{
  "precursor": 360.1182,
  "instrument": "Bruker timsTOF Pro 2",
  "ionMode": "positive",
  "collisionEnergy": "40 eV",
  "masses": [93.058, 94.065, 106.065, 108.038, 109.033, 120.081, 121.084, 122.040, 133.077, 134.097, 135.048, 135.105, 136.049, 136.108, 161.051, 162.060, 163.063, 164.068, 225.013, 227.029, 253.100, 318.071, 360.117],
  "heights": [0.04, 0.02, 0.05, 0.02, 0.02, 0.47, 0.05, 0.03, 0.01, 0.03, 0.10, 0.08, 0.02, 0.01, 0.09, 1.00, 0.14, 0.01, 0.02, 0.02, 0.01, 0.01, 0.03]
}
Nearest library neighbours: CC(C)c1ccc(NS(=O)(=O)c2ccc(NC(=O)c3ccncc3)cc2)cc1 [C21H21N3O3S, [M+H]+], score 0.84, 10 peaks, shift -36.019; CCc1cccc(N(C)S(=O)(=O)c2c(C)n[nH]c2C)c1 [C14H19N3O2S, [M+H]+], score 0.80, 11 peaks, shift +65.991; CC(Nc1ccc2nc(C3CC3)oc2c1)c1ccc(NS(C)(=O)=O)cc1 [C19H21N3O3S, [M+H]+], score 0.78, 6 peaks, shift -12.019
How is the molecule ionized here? [M+H]+
Determine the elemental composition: C18H18FN3O2S
Canonical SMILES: CC(C)c1ccccc1NS(=O)(=O)c1cnn(-c2ccccc2F)c1
